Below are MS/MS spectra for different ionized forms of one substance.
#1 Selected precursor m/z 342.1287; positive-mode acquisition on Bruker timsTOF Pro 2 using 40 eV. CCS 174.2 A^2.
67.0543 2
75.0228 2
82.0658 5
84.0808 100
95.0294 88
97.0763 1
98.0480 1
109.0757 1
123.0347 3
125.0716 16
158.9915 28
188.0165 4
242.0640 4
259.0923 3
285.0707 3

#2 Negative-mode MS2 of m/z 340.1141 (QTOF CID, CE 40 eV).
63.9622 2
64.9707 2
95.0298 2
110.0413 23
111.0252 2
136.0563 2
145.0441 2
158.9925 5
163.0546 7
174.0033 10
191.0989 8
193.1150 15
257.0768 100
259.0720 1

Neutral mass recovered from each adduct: 341.1214 from 342.1287 as [M+H]+; 341.1214 from 340.1141 as [M-H]-.
Write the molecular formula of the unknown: C15H20FN3O3S. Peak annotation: from the [M-H]- precursor, 257.0768 C11H14FN2O2S-, 174.0033 C6H5FNO2S-, 163.0546 C5H11N2O2S-, 158.9925 C6H4FO2S-. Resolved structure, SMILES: C=CCNC(=O)N1CCCC(NS(=O)(=O)c2cccc(F)c2)C1. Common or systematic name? 3-(3-fluorobenzenesulfonamido)-N-(prop-2-en-1-yl)piperidine-1-carboxamide.
